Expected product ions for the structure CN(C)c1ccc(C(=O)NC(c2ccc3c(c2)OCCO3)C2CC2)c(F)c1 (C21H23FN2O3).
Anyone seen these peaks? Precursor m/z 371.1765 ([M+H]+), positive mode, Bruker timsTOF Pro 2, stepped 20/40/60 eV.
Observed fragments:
{"peakList": [[115.0545,0.05],[117.0703,0.05],[132.0573,0.04],[152.0515,0.51],[166.0664,0.12],[168.0699,0.15],[174.0679,0.05],[183.0939,0.16],[187.0764,0.07],[189.0916,0.35],[190.0887,0.05],[371.1776,1.00]]}
Ion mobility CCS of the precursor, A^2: 272.5
